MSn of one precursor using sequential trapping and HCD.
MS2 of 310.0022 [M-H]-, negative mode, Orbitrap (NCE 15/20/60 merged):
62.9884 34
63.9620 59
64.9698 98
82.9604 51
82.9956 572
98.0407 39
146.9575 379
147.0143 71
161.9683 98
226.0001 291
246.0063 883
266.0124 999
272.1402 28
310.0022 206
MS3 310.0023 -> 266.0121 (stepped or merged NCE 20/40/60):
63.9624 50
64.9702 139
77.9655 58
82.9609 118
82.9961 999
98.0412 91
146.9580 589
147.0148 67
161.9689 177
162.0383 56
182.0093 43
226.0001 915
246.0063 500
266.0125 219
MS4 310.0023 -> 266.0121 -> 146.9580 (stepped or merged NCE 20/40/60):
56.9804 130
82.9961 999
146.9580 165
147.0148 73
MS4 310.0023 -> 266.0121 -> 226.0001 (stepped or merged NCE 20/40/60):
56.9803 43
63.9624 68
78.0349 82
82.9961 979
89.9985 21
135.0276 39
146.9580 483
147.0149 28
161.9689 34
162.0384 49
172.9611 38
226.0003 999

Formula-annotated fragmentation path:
C10H10F2NO4S2- -(CO2)-> C9H10F2NO2S2- -(C5H7F2N)-> C4H3O2S2-
C10H10F2NO4S2- -(CO2)-> C9H10F2NO2S2- -(F2H2)-> C9H8NO2S2-
Anyone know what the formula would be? C10H11F2NO4S2. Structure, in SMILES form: O=C(O)C1CN(S(=O)(=O)c2ccsc2)CCC1(F)F.
